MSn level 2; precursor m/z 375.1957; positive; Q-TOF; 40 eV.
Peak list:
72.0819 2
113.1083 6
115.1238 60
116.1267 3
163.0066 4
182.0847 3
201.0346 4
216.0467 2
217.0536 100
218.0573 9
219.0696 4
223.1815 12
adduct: [M+H]+
neutral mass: 374.1873
precursor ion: C20H28ClN4O+
fragments: 223.1815 C13H23N2O+, 219.0696 C12H12ClN2+, 217.0536 C12H10ClN2+, 182.0847 C12H10N2+, 163.0066 C8H4ClN2+, 115.1238 C6H15N2+, 113.1083 C6H13N2+
formula: C20H27ClN4O
rdbe: 9
groups: amide, tertiary amine, aniline nitrogen, nitrile, benzene ring, piperidine, piperazine
smiles: CCN1CCN(C(=O)CC2CCN(c3c(Cl)cccc3C#N)CC2)CC1
name: 3-chloro-2-{4-[2-(4-ethylpiperazin-1-yl)-2-oxoethyl]piperidin-1-yl}benzonitrile
